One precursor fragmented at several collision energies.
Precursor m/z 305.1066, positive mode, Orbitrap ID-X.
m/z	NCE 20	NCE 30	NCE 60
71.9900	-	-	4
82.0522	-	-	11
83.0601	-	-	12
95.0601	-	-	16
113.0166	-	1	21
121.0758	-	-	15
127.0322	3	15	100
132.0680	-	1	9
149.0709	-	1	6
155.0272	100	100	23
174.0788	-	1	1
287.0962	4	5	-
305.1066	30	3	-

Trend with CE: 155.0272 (C6H7N2OS+) dominant early, 127.0322 (C5H7N2S+) dominant late.
adduct	[M+H]+
fragments	155.0272 C6H7N2OS+; 127.0322 C5H7N2S+; 121.0758 C7H9N2+; 113.0166 C4H5N2S+; 83.0601 C4H7N2+; 82.0522 C4H6N2+
formula	C14H16N4O2S
smiles	CC(=O)Nc1ccc(NC(=O)CSc2nccn2C)cc1
